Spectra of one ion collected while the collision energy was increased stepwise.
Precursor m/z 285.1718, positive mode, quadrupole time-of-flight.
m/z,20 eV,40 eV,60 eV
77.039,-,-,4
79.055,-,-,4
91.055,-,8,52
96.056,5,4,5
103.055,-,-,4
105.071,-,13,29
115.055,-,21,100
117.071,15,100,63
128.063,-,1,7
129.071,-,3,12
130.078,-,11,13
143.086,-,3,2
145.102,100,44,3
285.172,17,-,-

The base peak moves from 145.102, C11H13+, at the lowest energy to 115.055, C9H7+, at the highest.
Q: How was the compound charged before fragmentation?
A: [M+H]+
Q: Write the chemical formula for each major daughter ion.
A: 145.102 C11H13+; 130.078 C10H10+; 129.071 C10H9+; 117.071 C9H9+; 115.055 C9H7+; 105.071 C8H9+; 91.055 C7H7+
Q: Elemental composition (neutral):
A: C16H20N4O
Q: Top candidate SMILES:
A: Cc1ccccc1C1(C(=O)NC(C)c2nc[nH]n2)CCC1
